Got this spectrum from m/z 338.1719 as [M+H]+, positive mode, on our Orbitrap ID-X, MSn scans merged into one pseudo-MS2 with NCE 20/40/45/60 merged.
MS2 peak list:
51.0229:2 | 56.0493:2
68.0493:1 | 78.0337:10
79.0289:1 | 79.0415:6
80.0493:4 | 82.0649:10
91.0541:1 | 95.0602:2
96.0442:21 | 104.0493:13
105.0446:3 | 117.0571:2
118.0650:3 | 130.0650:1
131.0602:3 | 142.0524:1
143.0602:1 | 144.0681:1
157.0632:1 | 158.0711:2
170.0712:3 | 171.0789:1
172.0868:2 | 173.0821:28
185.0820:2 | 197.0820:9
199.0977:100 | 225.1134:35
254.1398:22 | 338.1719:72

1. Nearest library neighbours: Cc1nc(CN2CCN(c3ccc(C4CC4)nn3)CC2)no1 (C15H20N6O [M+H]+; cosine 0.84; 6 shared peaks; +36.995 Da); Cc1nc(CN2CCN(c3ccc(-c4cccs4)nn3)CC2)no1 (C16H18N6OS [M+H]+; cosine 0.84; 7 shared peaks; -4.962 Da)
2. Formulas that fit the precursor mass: C9H20F5N7O (-1.0 ppm), C17H19N7O (-1.4 ppm), C14H28NO6P (-2.4 ppm), C14H20FN7O2 (-4.8 ppm); 17 CHNOPSFCl formulas within 5 ppm
3. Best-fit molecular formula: C17H19N7O
4. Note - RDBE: 12
5. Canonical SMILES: Cc1noc(CN2CCN(c3ccc(-c4ccccn4)nn3)CC2)n1
